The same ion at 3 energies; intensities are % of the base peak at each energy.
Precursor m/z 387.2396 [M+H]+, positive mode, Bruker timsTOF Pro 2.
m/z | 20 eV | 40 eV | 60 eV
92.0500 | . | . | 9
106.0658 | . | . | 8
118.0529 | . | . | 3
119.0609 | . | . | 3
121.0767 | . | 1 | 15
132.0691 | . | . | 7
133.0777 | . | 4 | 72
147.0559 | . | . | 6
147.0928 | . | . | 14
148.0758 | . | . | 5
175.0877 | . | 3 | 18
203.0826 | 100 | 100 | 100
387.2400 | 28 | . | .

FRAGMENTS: 203.0826 C11H11N2O2+; 175.0877 C10H11N2O+; 147.0928 C9H11N2+; 133.0777 C8H9N2+; 121.0767 C7H9N2+
FORMULA: C21H30N4O3
SMILES: CN1CCC(=O)Nc2cc(C(=O)N3CCN(CC4CCOCC4)CC3)ccc21
